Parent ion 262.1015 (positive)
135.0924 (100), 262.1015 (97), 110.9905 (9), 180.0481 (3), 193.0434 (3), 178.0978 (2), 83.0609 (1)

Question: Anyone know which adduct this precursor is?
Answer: [M+H]+
Question: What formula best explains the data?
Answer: C13H15N3OS
Question: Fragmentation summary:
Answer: 180.0481 C9H10NOS+; 135.0924 C8H11N2+; 110.9905 C5H3OS+
Question: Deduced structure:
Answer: Cn1ccnc1C1CCCN1C(=O)c1cccs1
Question: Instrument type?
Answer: Bruker timsTOF Pro 2
Question: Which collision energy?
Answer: 20 eV
Question: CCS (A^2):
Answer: 156.8
